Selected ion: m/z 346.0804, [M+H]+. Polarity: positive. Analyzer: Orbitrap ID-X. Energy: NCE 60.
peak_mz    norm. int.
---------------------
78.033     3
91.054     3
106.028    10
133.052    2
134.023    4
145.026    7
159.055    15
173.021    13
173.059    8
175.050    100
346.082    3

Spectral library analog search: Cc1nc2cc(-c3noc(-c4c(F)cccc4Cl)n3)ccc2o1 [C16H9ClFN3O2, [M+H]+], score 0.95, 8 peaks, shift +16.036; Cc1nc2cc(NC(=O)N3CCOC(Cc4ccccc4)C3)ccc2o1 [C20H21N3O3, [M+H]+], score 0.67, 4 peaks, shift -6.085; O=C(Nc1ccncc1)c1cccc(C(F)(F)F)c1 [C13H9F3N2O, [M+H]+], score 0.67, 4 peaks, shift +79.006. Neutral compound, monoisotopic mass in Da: 345.0725. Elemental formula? C17H10F3N3O2. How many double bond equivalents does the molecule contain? 13. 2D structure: Cc1nc2cc(-c3noc(-c4ccccc4C(F)(F)F)n3)ccc2o1.
